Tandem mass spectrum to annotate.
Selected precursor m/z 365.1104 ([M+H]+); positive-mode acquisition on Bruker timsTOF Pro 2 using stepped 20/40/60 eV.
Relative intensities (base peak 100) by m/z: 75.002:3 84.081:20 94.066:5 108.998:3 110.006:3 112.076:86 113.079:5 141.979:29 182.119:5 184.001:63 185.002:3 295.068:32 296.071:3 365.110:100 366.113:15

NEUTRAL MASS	364.1028
FORMULA	C16H20N4O2S2
GROUPS	amide; piperidine; thiophene
SMILES	CC(C)C(=O)N1CCC(C(=O)Nc2nc(-c3cccs3)ns2)CC1
